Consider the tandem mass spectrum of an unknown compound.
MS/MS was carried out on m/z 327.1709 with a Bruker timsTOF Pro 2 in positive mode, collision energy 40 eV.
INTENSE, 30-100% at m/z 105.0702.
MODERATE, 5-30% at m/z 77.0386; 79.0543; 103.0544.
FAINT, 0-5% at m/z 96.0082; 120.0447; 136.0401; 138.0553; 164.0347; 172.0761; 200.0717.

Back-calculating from [M+H]+, 327.1709 - 1.0073 yields a neutral mass of 326.1636 Da.
38 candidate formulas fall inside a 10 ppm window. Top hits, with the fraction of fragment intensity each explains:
C12H22N8OS -0.3 ppm, 100%
C19H22N2O3 +1.8 ppm, 100%
C13H23N6O2P +4.9 ppm, 99%
Coverage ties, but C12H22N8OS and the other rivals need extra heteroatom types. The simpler C19H22N2O3 is right (+1.8 ppm; RDBE 10).
The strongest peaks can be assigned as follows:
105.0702 C8H9+, loss of C11H14N2O3
103.0544 C8H7+, loss of C11H16N2O3
79.0543 C6H7+, loss of C13H16N2O3
77.0386 C6H5+, loss of C13H18N2O3; phenyl
Best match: Cc1cccc(CN(C(=O)c2ncoc2C2CCCO2)C2CC2)c1 [C19H22N2O3]
